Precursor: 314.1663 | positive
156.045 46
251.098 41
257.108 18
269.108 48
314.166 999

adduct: [M+H]+
candidate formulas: C18H20FN3O (-0.1 ppm), C12H28ClN3O2S (-0.2 ppm), C8H18F3N9O (+1.2 ppm), C20H24ClN (-2.2 ppm), C14H29Cl2NO2 (+4.8 ppm); 13 CHNOPSFCl formulas within 5 ppm
formula: C18H20FN3O
fragments: 269.108 C16H14FN2O+, 251.098 C16H12FN2+, 156.045 C10H6NO+
groups: amide; tertiary amine; benzene ring; pyridine; aryl fluoride
smiles: CCN1CCc2c(cccc2NC(=O)c2ccc(F)c(C)n2)C1
instrument: Orbitrap ID-X
collision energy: NCE 20%
